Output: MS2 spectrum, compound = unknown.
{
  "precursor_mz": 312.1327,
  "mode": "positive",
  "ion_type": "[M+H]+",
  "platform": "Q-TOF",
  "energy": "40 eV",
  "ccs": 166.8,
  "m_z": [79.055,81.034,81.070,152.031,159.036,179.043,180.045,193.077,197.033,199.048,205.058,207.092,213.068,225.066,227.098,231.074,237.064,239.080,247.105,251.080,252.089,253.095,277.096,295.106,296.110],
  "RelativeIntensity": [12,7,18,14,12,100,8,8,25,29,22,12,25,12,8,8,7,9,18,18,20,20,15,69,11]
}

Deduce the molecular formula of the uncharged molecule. C15H16F3N3O. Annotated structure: N#Cc1cc(N2CCCC(CC(N)=O)C2)ccc1C(F)(F)F.
